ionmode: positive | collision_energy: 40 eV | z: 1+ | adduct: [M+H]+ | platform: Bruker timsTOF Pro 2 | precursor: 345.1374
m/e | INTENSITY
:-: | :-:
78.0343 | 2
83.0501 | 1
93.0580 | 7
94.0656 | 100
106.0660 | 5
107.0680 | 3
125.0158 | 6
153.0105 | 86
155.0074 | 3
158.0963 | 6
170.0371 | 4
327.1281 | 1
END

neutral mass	344.1292
precursor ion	C19H22ClN2O2+
diagnostic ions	125.0158 = chlorobenzyl
formula	C19H21ClN2O2
rdbe	10
smiles	Cc1ccc(C(=O)N2CCC(O)(Cc3ccncc3)CC2)c(Cl)c1
